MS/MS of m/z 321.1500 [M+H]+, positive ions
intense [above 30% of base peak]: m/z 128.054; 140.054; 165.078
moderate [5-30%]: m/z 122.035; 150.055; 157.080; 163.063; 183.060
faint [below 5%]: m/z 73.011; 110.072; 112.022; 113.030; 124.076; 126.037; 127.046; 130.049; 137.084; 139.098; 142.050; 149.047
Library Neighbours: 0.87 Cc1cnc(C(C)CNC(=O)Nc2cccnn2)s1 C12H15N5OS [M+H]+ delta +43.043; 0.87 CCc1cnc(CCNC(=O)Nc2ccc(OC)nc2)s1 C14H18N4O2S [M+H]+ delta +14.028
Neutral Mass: 320.1419
Formula: C14H20N6OS
Smiles: N(C)(C)c1ncc(NC(=O)NCC(C)c2ncc(C)s2)cn1
Instrument: Bruker timsTOF Pro 2
Collision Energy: 40 eV
Ccs: 180.6
